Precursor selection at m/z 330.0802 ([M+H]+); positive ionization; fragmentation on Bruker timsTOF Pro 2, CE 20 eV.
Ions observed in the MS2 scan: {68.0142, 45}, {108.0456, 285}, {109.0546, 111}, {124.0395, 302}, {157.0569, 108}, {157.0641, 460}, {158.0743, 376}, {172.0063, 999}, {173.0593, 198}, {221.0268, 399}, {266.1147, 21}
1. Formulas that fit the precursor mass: C8H15F4NO8 (-1.4 ppm), C11H18Cl2F5N (-2.2 ppm), C17H15NO4S (+2.3 ppm), C11H18Cl2FN3O3 (+6.1 ppm), C9H17ClF5N3S (-6.9 ppm); 75 CHNOPSFCl formulas within 10 ppm
2. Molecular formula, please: C17H15NO4S
3. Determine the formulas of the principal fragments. 221.0268 C11H9O3S+; 172.0063 C6H6NO3S+; 157.0641 C11H9O+; 108.0456 C6H6NO+
4. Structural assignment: COc1ccc2cc(S(=O)(=O)Nc3cccc(O)c3)ccc2c1
5. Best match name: N-(3-hydroxyphenyl)-6-methoxy-2-naphthalenesulfonamide
